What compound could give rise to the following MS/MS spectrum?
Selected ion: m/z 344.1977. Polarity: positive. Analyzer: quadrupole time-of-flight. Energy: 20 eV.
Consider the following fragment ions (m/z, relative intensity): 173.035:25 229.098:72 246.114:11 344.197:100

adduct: [M+H]+
neutral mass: 343.1896
precursor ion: C19H26N3O3+
fragments: 229.098 C13H13N2O2+, 173.035 C9H5N2O2+
formula: C19H25N3O3
rdbe: 9
groups: amide, benzene ring, morpholine
smiles: CC(C)(C)c1noc(-c2ccccc2C(=O)N2CC(C)OC(C)C2)n1
